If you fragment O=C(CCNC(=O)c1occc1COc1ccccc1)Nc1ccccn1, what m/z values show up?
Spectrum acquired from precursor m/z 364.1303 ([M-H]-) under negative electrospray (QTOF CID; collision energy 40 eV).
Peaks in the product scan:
strong (>30%): 93.0346 93.0457
medium (5-30%): 120.0453 122.0242 147.0562 176.0353
weak (<5%): 132.0442
CCS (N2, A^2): 188.0
